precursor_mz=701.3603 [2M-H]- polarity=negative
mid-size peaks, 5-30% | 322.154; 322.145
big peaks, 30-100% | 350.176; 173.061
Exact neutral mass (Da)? 351.1834. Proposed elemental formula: C22H25NO3. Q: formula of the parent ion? C44H49N2O6-. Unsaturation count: 11. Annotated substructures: amide, phenol, benzene ring. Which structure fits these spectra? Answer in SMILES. c1c(OCC)ccc2c1CN(C(=O)C1CCCc3c(O)cccc31)CC2. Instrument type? Bruker timsTOF Pro 2. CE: 60 eV. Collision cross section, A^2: 265.0.
